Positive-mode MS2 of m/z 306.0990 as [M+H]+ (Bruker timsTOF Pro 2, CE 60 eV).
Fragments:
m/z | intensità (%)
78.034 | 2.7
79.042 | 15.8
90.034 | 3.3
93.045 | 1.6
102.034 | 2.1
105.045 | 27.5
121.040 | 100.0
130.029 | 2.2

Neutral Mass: 305.0913
Precursor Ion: C16H12N5O2+
Formula: C16H11N5O2
Groups: benzene ring; pyridine
Smiles: Cc1nnc(-c2ccccc2-c2nc(-c3ccncc3)no2)o1
